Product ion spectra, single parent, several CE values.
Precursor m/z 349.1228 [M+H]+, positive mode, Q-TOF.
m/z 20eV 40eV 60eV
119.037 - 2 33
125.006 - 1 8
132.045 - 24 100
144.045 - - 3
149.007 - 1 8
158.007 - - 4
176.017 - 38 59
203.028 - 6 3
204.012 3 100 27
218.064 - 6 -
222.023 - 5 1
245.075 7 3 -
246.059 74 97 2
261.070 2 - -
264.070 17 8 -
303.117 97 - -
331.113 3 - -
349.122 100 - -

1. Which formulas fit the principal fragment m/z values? 303.117 C16H19N2O2S+; 246.059 C13H12NO2S+; 204.012 C10H6NO2S+; 176.017 C9H6NOS+
2. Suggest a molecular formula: C17H20N2O4S
3. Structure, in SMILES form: CC(C)Oc1ccc(-c2nc(C(=O)NC(C)(C)C(=O)O)cs2)cc1
